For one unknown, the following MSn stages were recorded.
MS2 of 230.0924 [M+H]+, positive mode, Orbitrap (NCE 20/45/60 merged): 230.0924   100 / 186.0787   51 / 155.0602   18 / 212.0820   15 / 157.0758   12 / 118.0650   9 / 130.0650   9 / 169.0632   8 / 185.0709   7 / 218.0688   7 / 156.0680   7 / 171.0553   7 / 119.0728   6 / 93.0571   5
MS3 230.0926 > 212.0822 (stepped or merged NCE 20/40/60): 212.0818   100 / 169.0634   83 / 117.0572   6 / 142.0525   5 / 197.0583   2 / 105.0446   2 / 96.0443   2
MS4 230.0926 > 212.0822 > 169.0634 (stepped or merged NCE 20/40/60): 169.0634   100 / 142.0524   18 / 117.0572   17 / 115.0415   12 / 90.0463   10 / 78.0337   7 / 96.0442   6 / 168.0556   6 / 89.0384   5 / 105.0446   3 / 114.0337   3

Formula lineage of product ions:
C12H12N3O2+ -(H2O)-> C12H10N3O+ -(C2H3O)-> C10H7N3+
Molecular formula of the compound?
C12H11N3O2
SMILES:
n1ccccc1-c1cc(OC)cc(C=NO)n1
Putative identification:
(E)-4-Methoxy(2,2'-bipyridine)-6-carboxaldehyde oxime
